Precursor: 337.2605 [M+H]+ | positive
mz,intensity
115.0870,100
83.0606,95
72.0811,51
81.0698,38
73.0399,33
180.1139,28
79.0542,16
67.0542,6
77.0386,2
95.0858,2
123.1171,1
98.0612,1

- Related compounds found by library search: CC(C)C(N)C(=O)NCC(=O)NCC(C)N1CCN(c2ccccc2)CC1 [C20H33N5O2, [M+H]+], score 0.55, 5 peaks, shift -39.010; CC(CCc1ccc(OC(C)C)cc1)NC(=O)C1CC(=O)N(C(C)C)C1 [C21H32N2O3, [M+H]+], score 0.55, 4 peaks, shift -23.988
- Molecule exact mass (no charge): 336.2525
- What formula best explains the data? C18H32N4O2
- PRECURSOR_FORMULA: C18H33N4O2+
- Can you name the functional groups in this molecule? alcohol; urea; imidazole
- Best-matching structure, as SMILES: Cc1nccn1CC(C)CNC(=O)NC(C)(CO)C1CCCCC1
- Instrument: Bruker timsTOF Pro 2
- CE: 60 eV
- CCS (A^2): 182.5
